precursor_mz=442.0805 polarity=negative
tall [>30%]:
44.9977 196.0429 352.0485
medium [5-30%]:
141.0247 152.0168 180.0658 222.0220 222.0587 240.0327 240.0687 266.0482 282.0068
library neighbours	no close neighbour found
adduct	[M+HCOO]-
candidate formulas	C14H17F2NO10 (+0.6 ppm), C17H19NO8S (-2.1 ppm), C14H25ClN3O2PS2 (+2.2 ppm); 92 CHNOPSFCl formulas within 5 ppm
formula	C17H19NO8S
fragments	352.0485 C15H14NO7S-; 196.0429 C9H10NO2S-; 44.9977 CHO2-
groups	ester, lactam, alcohol, thioether
smiles	Cc1oc(=O)oc1COC(=O)C1=C(C2CCCO2)SC2C(C(C)O)C(=O)N12
name	Faropenem daloxate
instrument	Orbitrap ID-X
collision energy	NCE 20%
